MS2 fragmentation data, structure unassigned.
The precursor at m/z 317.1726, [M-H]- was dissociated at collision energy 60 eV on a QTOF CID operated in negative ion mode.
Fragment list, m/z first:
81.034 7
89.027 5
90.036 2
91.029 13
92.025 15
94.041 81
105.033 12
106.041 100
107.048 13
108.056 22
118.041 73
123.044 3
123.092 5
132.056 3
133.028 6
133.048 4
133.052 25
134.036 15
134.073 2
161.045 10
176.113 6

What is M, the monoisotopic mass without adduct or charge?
318.1804
Write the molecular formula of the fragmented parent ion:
C15H21N6O2-
What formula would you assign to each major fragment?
133.052 C6H5N4-; 118.041 C6H4N3-; 108.056 C5H6N3-; 106.041 C5H4N3-; 94.041 C4H4N3-
m/z 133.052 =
C6H5N4-
Single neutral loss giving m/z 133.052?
C9H16N2O2
Which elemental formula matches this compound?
C15H22N6O2
Total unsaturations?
8
Functional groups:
amide, methoxy, pyrrolidine, pyrazole
SMILES:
COC1CC(c2ncn[nH]2)N(C(=O)c2cc(C(C)C)nn2C)C1
